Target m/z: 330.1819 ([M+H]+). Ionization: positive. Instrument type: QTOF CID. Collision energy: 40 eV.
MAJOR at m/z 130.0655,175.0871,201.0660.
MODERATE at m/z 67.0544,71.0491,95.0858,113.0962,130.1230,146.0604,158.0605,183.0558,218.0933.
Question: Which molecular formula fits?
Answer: C18H23N3O3
Question: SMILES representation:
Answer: O=C(NCCC1CCCCO1)NCc1cc(=O)[nH]c2ccccc12
